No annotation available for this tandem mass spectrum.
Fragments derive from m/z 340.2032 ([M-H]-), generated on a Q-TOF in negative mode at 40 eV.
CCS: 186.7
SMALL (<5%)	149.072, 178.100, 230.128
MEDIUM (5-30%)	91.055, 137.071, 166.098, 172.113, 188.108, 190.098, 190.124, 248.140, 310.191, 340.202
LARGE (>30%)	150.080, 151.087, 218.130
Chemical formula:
C20H27N3O2
Propose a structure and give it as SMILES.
c1ccc(CC2(CO)CCCN2Cc2ccc(C(=O)N(C)C)[nH]2)cc1
